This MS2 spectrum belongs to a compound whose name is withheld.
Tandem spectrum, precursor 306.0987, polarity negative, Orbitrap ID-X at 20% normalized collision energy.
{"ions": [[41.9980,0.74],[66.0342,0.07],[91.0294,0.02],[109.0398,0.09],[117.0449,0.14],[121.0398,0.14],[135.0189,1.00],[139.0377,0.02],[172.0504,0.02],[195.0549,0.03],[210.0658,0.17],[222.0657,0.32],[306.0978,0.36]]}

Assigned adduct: [M-H]-. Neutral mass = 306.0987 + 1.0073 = 307.1060 Da.
Note: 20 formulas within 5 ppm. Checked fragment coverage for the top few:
C11H13F4N5O +1.2 ppm, 62%
C8H14F5N5O2 -2.6 ppm, 49%
C16H13N5O2 -3.1 ppm, 100%
C8H15ClFN9O -4.0 ppm, 63%
C9H18N5O5P +4.6 ppm, 99%
Formula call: C16H13N5O2 | -3.1 ppm | RDBE 13
Peak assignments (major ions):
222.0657 C13H8N3O-, loss of C3H4N2O
210.0658 C12H8N3O-, loss of C4H4N2O
121.0398 C6H5N2O-, loss of C10H7N3O
117.0449 C7H5N2-, loss of C9H7N3O2
41.9980 CNO-, loss of C15H12N4O; cyanate
Structural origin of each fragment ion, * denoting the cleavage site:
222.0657 *Cn1cccc1C(=O)Nc1cccc(C#N)c1
210.0658 *n1cccc1C(=O)Nc1cccc(C#N)c1
121.0398 *Cn1cccc1C(=O)N*
117.0449 *Nc1cccc(C#N)c1
So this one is N-(3-cyanophenyl)-1-[(5-methyl-1,2,4-oxadiazol-3-yl)methyl]-1H-pyrrole-2-carboxamide, C16H13N5O2, with SMILES C(=O)(Nc1cccc(C#N)c1)c1cccn1Cc1noc(C)n1.
